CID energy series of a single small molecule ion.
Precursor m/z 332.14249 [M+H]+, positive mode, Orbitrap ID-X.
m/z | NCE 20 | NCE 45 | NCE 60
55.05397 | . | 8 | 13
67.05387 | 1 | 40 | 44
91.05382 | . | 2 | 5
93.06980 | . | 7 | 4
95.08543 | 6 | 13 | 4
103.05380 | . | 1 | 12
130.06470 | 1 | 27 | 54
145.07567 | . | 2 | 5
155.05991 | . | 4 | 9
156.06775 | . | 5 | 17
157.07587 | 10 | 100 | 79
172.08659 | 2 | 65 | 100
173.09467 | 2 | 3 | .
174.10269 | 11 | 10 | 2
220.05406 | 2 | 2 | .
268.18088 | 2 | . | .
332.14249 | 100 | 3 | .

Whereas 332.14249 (C17H22N3O2S+) is the most intense fragment under gentle conditions, 172.08659 (C10H10N3+) prevails under harsh ones.
formula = C17H21N3O2S
smiles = O=S(=O)(CC1CC2(CC2)C1)NCc1ccccc1-n1ccnc1
